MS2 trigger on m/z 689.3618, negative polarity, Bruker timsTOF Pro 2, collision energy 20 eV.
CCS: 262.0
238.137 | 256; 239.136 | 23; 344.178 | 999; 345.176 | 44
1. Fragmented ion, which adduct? [2M-H]-
2. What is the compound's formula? C19H24FN3O2
3. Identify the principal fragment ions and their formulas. 344.178 C19H23FN3O2-
